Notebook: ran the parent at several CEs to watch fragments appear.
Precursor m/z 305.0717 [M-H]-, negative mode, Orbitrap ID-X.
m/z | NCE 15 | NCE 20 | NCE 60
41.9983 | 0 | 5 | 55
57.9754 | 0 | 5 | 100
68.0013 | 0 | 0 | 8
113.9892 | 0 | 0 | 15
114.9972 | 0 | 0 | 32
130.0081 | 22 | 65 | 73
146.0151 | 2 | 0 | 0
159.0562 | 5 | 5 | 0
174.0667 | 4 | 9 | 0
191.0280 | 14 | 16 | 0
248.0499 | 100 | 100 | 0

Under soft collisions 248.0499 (C11H10N3O2S-) leads; under hard collisions 57.9754 (CNS-) leads.
{"fragments": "248.0499 C11H10N3O2S-, 191.0280 C9H7N2OS-, 130.0081 C3H4N3OS-, 114.9972 C3H3N2OS-, 113.9892 C3H2N2OS-, 57.9754 CNS-, 41.9983 CNO-", "formula": "C13H14N4O3S", "smiles": "CNC(=O)NC(=O)CSc1nnc(Cc2ccccc2)o1"}
